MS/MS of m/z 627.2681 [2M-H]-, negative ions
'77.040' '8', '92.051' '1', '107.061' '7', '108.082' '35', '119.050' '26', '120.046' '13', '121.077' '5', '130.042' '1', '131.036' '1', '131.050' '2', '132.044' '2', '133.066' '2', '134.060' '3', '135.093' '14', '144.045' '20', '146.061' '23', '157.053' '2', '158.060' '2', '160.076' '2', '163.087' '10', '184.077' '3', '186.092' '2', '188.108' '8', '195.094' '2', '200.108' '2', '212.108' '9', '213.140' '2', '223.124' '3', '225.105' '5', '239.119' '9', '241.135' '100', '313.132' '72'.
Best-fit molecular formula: C16H18N4O3
Degree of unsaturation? 10
What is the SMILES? O=C(O)c1ccc(C(=O)N2CCCC(Cn3ccnn3)C2)cc1
MS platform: Bruker timsTOF Pro 2
Which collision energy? 60 eV
CCS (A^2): 246.8
